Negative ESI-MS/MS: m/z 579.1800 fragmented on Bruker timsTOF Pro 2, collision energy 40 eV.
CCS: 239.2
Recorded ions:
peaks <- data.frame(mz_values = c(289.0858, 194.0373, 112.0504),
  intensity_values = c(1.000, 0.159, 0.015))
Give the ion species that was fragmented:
[2M-H]-
What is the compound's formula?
C14H15ClN4O
Anyone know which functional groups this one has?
amide; benzene ring; aryl chloride
Predicted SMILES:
Cc1nc(CNC(=O)C2CC2c2ccc(Cl)cc2)n[nH]1
